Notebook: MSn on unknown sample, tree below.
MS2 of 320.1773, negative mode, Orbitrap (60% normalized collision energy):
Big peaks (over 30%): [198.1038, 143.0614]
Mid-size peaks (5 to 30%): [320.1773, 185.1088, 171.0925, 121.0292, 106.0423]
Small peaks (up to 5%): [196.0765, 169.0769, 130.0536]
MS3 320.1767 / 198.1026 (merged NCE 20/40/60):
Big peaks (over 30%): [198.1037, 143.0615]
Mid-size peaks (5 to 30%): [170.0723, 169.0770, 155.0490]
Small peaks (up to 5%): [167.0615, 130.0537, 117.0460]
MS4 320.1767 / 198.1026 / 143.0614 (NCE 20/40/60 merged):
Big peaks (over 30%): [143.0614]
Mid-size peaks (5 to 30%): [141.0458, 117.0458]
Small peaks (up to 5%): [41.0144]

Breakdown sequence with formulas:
C20H22N3O-, minus C8H10O gives C12H12N3-, minus C3H5N gives C9H7N2-
1. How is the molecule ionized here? [M-H]-
2. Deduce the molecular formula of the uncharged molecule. C20H23N3O
3. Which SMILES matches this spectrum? COc1ccc(CN2CCCC(c3nc4ccccc4[nH]3)C2)cc1
